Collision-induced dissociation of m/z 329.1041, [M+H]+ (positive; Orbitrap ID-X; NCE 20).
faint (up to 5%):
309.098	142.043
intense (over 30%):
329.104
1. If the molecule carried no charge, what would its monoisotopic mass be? 328.0970
2. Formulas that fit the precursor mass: C14H15F3N4S (-0.4 ppm), C12H18F2O8 (-0.5 ppm), C8H15ClF2N8O2 (-1.9 ppm), C18H17ClN2O2 (-3.1 ppm), C19H20OS2 (+3.9 ppm); 36 CHNOPSFCl formulas within 5 ppm
3. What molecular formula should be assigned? C14H15F3N4S
4. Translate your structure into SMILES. Cc1nnc(N2CCN(c3cccc(C(F)(F)F)c3)CC2)s1
